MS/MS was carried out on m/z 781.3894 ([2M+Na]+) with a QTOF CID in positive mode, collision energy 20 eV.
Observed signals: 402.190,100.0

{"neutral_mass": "379.2008", "formula": "C21H25N5O2", "fragments": "402.190 C21H25N5NaO2+"}
